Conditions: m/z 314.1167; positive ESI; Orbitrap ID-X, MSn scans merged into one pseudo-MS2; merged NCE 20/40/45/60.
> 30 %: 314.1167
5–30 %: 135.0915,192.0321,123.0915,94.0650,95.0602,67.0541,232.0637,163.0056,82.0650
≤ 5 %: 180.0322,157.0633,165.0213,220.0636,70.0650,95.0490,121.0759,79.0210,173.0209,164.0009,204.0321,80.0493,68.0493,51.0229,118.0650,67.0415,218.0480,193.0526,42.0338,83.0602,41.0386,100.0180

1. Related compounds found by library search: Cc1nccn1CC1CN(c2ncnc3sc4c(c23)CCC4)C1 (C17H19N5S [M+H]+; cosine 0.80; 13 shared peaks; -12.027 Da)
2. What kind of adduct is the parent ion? [M+H]+
3. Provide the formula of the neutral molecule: C16H16ClN5
4. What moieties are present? benzene ring; imidazole; pyrimidine; aryl chloride
5. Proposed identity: 6-chloro-4-{3-[(2-methyl-1H-imidazol-1-yl)methyl]azetidin-1-yl}quinazoline
6. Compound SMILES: c12cc(Cl)ccc1ncnc2N1CC(Cn2ccnc2C)C1
